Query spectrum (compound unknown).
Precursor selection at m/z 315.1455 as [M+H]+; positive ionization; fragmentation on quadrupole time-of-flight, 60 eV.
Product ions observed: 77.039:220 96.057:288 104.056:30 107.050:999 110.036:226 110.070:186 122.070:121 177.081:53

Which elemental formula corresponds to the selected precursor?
C16H19N4O3+
Which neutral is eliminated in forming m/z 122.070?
C10H11NO3
Peaks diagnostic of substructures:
77.039 = phenyl
Top-ranked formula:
C16H18N4O3
Rings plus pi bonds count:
10
Inferred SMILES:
CN1CCn2nc(NC(=O)CCc3ccc(O)cc3)cc2C1=O
